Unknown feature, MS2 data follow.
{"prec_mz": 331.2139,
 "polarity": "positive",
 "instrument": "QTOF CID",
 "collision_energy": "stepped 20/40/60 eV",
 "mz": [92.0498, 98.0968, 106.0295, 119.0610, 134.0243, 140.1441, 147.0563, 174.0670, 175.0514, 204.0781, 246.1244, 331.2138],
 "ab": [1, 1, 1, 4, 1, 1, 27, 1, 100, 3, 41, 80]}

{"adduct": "[M+H]+", "fragments": "246.1244 C13H16N3O2+, 204.0781 C10H10N3O2+, 175.0514 C9H7N2O2+, 147.0563 C8H7N2O+, 119.0610 C7H7N2+", "formula": "C18H26N4O2", "smiles": "CC(CNC(=O)c1cn(C)nc1-c1ccoc1)CN1CCCCC1"}
